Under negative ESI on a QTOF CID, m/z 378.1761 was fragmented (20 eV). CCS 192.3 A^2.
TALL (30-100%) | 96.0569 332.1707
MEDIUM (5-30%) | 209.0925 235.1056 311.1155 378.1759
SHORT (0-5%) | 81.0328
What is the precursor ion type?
[M+HCOO]-
What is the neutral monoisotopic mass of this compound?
333.1776
Ion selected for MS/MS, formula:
C15H23F3N5O3-
Determine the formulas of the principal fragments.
332.1707 C14H21F3N5O-, 96.0569 C4H6N3-
What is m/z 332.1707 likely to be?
C14H21F3N5O-
Which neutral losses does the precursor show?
CH2O2 (formic acid from the adduct) to 332.1707
So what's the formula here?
C14H22F3N5O
Rings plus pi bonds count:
5
Which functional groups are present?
urea, trifluoromethyl
Predicted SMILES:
CCc1nncn1CCNC(=O)NC1CCCC(C(F)(F)F)C1
